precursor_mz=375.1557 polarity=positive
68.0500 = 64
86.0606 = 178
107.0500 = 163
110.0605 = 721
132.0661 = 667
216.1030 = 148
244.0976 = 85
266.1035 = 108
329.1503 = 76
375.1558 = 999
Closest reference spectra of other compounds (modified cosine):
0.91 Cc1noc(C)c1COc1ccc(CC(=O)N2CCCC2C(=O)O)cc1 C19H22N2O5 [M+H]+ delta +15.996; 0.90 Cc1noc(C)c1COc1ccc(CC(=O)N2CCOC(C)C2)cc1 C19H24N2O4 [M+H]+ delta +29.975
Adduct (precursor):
[M+H]+
Possible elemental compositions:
C13H28Cl2N4O4 (-0.9 ppm), C19H22N2O6 (+1.7 ppm), C17H19FN6O3 (-4.9 ppm), C19H31ClOS2 (-5.5 ppm), C12H23ClN10S (-8.6 ppm); 104 CHNOPSFCl formulas within 10 ppm
What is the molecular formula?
C19H22N2O6
Annotated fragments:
132.0661 C5H10NO3+, 110.0605 C6H8NO+, 86.0606 C4H8NO+
Substructure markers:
107.0500 = hydroxybenzyl
Structure, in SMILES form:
Cc1noc(C)c1COc1ccc(CC(=O)N2CCOC(C(=O)O)C2)cc1
Which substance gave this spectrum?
4-(2-{4-[(3,5-dimethyl-1,2-oxazol-4-yl)methoxy]phenyl}acetyl)morpholine-2-carboxylic acid
MS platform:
Bruker timsTOF Pro 2
Energy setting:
20/40/60 eV combined
CCS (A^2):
173.7
